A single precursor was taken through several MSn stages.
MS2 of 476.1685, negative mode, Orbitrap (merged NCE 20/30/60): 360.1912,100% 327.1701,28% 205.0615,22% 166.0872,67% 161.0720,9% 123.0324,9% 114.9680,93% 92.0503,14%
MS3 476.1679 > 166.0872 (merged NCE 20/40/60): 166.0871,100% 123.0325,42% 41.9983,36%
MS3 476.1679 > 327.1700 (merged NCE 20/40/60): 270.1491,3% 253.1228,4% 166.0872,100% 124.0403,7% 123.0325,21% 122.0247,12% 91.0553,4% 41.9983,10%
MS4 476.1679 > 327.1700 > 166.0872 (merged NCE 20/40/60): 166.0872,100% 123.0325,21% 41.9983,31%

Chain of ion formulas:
C23H30N3O4S2- -(C14H18N2O2S2)-> C9H12NO2-
C23H30N3O4S2- -(C4H7NOS2)-> C19H23N2O3- -(C10H11NO)-> C9H12NO2-
Adduct: [M-H]-
Formula: C23H31N3O4S2
Name: batimastat
Smiles: CNC(=O)C(Cc1ccccc1)NC(=O)C(CC(C)C)C(CSc1cccs1)C(=O)NO
